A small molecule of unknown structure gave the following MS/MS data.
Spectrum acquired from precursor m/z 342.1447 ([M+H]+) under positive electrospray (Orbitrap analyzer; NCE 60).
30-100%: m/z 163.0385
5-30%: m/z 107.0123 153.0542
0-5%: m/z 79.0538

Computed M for [M+H]+: 342.1447 - 1.0073 = 341.1374
Tolerance 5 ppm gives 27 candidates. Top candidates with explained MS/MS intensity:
C18H19N3O4 -0.4 ppm, 100%
C13H20ClN7O2 +2.1 ppm, 100%
C12H20N7O3P +2.6 ppm, 100%
Parsimony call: C18H19N3O4 (-0.4 ppm, RDBE 11) beats C13H20ClN7O2, which covers the fragments equally but needs more heteroatom kinds.
Candidate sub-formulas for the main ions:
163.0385 C9H7O3+, loss of C9H13N3O
107.0123 C6H3O2+, loss of C12H17N3O2
79.0538 C6H7+, loss of C12H13N3O4
Which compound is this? N-{2-[(2,3-dihydro-1,4-benzodioxin-6-ylcarbonyl)amino]ethyl}-6-methylpyridine-3-carboxamide, C18H19N3O4, SMILES Cc1ccc(C(=O)NCCNC(=O)c2ccc3c(c2)OCCO3)cn1.
